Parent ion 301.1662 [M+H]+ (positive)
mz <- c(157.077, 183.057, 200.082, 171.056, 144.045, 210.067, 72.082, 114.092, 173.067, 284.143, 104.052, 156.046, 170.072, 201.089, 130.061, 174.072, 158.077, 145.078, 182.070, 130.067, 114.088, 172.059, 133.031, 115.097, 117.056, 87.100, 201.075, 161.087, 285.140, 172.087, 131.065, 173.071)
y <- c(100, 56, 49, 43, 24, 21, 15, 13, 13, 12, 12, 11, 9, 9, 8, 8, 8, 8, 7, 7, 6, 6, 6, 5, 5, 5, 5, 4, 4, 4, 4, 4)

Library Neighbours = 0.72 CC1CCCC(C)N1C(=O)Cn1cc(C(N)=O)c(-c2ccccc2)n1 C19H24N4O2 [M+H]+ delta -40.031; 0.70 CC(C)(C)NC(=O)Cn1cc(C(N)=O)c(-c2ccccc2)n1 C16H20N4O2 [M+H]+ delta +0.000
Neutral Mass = 300.1586
Formula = C16H20N4O2
Fragments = 200.082 C11H10N3O+; 183.057 C11H7N2O+; 157.077 C10H9N2+
Groups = amide, benzene ring, pyrazole
Smiles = CC(C)CNC(=O)Cn1cc(C(N)=O)c(-c2ccccc2)n1
Instrument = Bruker timsTOF Pro 2
Collision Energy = 40 eV
Ccs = 179.2
